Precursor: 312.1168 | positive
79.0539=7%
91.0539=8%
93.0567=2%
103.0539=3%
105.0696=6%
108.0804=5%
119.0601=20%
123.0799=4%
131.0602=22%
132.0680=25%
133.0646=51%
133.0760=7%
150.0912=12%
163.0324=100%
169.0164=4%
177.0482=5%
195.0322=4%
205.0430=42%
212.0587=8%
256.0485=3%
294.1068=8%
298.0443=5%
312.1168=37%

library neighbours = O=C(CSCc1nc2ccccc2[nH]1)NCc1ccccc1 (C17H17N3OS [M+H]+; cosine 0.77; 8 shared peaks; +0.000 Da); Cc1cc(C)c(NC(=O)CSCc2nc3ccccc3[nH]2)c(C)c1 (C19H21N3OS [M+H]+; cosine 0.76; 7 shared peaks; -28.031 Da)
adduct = [M+H]+
formula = C17H17N3OS
fragments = 205.0430 C10H9N2OS+; 163.0324 C8H7N2S+; 150.0912 C9H12NO+; 133.0646 C9H9O+; 132.0680 C8H8N2+; 131.0602 C8H7N2+; 119.0601 C7H7N2+; 91.0539 C7H7+
rdbe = 11
smiles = Cc1ccc(NC(=O)CSCc2nc3ccccc3[nH]2)cc1
instrument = Orbitrap ID-X
collision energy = stepped or merged NCE 20/30/60
